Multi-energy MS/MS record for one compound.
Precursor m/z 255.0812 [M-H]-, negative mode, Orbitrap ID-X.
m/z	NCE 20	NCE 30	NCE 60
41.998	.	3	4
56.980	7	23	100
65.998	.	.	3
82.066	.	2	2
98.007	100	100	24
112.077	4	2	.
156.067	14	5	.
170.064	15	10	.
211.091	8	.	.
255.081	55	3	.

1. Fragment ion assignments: 156.067 C7H10NO3-; 98.007 C4H4NS-
2. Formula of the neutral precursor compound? C11H16N2O3S
3. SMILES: Cc1ncc(C(=O)NC(CC(C)C)C(=O)O)s1
